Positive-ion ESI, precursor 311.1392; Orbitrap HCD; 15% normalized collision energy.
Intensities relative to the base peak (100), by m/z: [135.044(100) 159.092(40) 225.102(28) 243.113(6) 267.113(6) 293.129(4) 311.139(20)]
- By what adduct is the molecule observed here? [M+H]+
- If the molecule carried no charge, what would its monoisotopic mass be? 310.1317
- formula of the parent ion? C18H19N2O3+
- Write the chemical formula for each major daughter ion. 293.129 C18H17N2O2+; 267.113 C16H15N2O2+; 243.113 C14H15N2O2+; 225.102 C14H13N2O+; 159.092 C10H11N2+; 135.044 C8H7O2+
- m/z 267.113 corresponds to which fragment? C16H15N2O2+
- Neutral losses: H2O (water) to 293.129
- Do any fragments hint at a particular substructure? 135.044 = methylenedioxybenzyl or methoxybenzoyl
- Formula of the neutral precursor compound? C18H18N2O3
- IHD? 11
- What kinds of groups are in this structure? amide; lactam; methoxy; benzene ring
- What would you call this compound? 5-(3-methoxybenzoyl)-4-methyl-1,3,4,5-tetrahydro-2H-1,5-benzodiazepin-2-one
- Annotated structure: c1ccc2c(c1)N(C(=O)c1cccc(OC)c1)C(C)CC(=O)N2
